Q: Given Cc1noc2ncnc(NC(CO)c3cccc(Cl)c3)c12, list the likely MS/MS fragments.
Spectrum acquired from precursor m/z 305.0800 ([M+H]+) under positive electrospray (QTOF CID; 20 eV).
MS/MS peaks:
{"mzs": [91.055, 107.024, 119.050, 124.051, 137.016, 151.062, 155.027, 220.017, 246.043, 261.043, 274.038, 287.070, 305.080],
 "intensities": [2, 6, 6, 7, 5, 100, 28, 3, 4, 6, 7, 3, 71],
 "ion": ["C7H7+", "", "C8H7O+", "", "C8H6Cl+", "C6H7N4O+", "C8H8ClO+", "", "", "", "C13H9ClN3O2+", "C14H12ClN4O+", "C14H14ClN4O2+"]}
Collision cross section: 170.4
